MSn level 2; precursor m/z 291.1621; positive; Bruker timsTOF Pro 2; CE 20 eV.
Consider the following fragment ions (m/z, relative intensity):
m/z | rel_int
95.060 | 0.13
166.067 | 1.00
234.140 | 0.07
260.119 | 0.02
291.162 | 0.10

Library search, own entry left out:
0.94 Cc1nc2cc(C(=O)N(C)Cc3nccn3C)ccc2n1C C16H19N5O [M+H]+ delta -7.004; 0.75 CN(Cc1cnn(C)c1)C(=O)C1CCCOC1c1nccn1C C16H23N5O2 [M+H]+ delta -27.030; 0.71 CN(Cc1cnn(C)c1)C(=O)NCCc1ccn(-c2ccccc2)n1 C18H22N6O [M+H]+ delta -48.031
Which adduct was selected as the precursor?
[M+H]+
Formula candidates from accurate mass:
C15H19FN4O (+1.8 ppm), C9H21F3N4O3 (-6.0 ppm), C16H28Cl2 (-6.8 ppm), C10H22N6O2S (+8.0 ppm); 17 CHNOPSFCl formulas within 10 ppm
Neutral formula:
C15H19FN4O
Anyone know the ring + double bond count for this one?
8
Suggested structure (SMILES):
CN(Cc1nccn1C)C(=O)c1ccc(N(C)C)cc1F
